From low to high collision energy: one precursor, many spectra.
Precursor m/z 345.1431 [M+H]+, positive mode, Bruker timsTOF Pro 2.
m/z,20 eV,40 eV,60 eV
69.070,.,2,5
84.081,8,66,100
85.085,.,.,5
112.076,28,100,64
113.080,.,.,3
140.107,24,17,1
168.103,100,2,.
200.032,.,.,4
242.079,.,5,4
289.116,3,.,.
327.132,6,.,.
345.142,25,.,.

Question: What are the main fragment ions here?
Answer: 140.107 C8H14NO+, 112.076 C6H10NO+, 84.081 C5H10N+
Question: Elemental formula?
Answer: C16H19F3N2O3
Question: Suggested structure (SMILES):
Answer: CCC(=O)N1CCCC(C(=O)Nc2cc(C(F)(F)F)ccc2O)C1
Question: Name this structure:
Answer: N-[2-hydroxy-5-(trifluoromethyl)phenyl]-1-propanoylpiperidine-3-carboxamide
